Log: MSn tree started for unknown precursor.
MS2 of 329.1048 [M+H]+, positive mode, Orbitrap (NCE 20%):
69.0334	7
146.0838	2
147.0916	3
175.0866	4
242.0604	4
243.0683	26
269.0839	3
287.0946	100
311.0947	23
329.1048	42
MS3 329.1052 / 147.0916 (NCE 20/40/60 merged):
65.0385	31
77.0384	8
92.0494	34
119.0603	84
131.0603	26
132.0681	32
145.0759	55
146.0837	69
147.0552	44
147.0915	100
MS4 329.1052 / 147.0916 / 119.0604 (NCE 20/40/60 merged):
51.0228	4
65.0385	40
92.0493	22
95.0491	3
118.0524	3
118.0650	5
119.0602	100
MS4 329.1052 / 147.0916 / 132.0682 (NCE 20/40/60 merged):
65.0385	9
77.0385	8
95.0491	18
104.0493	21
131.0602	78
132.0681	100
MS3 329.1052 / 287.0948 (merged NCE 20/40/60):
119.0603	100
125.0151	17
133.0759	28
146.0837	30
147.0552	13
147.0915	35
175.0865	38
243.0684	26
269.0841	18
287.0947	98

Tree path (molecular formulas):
C18H18ClN2O2+, minus C9H7ClO2 gives C9H11N2+, minus C2H4 gives C7H7N2+
C18H18ClN2O2+, minus C9H7ClO2 gives C9H11N2+, minus CH3 gives C8H8N2+
C18H18ClN2O2+, minus C2H2O gives C16H16ClN2O+
Question: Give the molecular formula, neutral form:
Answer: C18H17ClN2O2
Question: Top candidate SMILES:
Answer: CC1CC(=O)Nc2ccccc2N1C(=O)Cc1ccc(Cl)cc1
